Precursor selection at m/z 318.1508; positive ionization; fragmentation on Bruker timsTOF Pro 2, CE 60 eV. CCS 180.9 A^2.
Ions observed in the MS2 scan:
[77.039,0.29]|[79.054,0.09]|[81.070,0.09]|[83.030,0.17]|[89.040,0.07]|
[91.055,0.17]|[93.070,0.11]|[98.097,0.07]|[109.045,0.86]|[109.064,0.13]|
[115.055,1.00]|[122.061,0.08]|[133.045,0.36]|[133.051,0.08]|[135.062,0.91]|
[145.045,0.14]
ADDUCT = [M+H]+
FRAGMENTS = 135.062 C9H8F+, 133.045 C9H6F+, 109.045 C7H6F+, 91.055 C7H7+, 77.039 C6H5+
DIAGNOSTIC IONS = 109.045 = fluorobenzyl, 91.055 = benzyl/tropylium, 77.039 = phenyl
FORMULA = C18H20FNO3
RDBE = 9
SMILES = O=C(O)C1CC12CCN(C(=O)CC=Cc1ccc(F)cc1)CC2
NAME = 6-[4-(4-fluorophenyl)but-3-enoyl]-6-azaspiro[2.5]octane-1-carboxylic acid
